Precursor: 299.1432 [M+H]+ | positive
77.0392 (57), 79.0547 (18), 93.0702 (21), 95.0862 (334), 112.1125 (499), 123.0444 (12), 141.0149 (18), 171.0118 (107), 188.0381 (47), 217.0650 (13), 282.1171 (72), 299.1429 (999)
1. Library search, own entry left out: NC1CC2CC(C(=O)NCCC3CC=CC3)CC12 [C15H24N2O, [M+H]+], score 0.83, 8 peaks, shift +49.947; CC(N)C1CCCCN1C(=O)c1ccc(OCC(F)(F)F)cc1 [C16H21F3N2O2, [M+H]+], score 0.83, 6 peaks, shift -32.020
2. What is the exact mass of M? 298.1351
3. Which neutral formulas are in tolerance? C12H16F2N6O (+1.9 ppm), C14H22N2O3S (+2.7 ppm), C12H24FO5P (+4.6 ppm); 30 CHNOPSFCl formulas within 10 ppm
4. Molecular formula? C14H22N2O3S
5. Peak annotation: 282.1171 C14H20NO3S+, 171.0118 C7H7O3S+, 112.1125 C7H14N+, 95.0862 C7H11+, 77.0392 C6H5+
6. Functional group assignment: methoxy, primary amine, sulfonamide, benzene ring
7. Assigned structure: O=S(=O)(NC1CCCCC1CN)c1ccccc1OC
8. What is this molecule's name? N-[2-(aminomethyl)cyclohexyl]-2-methoxybenzene-1-sulfonamide
9. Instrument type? Bruker timsTOF Pro 2
10. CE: 20/40/60 eV combined
11. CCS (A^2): 167.4
